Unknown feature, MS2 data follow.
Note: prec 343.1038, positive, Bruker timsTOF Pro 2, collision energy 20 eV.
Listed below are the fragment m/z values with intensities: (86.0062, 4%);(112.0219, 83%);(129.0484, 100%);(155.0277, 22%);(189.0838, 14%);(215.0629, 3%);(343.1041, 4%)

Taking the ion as [M+H]+, the neutral mass is 343.1038 - 1.0073 = 342.0965 Da.
formula_candidates=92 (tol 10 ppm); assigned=C14H16F2N4O2S; error=+0.9 ppm; rdbe=8
Main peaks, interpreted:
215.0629 C9H9F2N2O2+, loss of C5H8N2S
189.0838 C8H11F2N2O+, loss of C6H6N2OS
155.0277 C6H7N2OS+, loss of C8H10F2N2O
129.0484 C5H9N2S+, loss of C9H8F2N2O2
112.0219 C5H6NS+, loss of C9H11F2N3O2
86.0062 C3H4NS+, loss of C11H13F2N3O2
Rough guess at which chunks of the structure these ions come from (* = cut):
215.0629 *C(=O)NCc1ccnc(OCC(F)F)c1
189.0838 *NCc1ccnc(OCC(F)F)c1
155.0277 *C(=O)NC(C)c1nccs1
129.0484 *NC(C)c1nccs1
Best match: 1-{[2-(2,2-difluoroethoxy)pyridin-4-yl]methyl}-3-[1-(1,3-thiazol-2-yl)ethyl]urea (C14H16F2N4O2S), SMILES CC(NC(=O)NCc1ccnc(OCC(F)F)c1)c1nccs1
